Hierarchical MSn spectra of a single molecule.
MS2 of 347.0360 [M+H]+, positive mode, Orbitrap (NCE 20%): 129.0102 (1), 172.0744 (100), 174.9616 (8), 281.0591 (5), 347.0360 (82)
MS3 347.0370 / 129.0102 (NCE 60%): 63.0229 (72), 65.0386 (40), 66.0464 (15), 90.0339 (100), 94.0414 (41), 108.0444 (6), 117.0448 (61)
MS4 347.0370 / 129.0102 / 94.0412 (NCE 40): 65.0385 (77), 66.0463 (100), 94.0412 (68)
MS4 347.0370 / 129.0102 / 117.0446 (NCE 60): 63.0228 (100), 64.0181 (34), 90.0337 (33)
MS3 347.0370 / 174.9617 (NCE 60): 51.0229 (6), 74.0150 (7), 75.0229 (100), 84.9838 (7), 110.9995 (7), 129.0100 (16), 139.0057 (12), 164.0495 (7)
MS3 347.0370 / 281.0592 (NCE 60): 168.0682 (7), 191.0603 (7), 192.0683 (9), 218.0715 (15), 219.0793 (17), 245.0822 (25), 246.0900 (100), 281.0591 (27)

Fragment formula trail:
C15H12ClN4O2S+, minus C9H8N4 gives C6H4ClO2S+
Formula: C15H11ClN4O2S
Smiles: O=S(=O)(Nc1ccc(-c2cncnc2)cn1)c1cccc(Cl)c1
